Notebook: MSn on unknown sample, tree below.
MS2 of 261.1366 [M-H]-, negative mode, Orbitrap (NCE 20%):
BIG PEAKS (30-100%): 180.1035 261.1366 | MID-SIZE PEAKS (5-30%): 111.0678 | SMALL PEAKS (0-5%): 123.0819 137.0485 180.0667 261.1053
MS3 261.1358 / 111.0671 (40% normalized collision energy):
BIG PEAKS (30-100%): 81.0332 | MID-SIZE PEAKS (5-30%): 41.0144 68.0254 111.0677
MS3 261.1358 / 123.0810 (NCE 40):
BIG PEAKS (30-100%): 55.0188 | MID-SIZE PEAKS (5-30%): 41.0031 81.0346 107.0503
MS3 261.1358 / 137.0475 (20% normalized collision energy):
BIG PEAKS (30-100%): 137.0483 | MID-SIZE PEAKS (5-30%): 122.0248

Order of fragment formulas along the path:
C13H17N4O2-, minus C9H10O2 gives C4H7N4-
C13H17N4O2-, minus C5H6N4O gives C8H11O-
C13H17N4O2-, minus C8H12O gives C5H5N4O-
Q: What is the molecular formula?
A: C13H18N4O2
Q: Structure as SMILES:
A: Cc1oc(C(C)C)cc1C(=O)N(C)Cc1ncn[nH]1
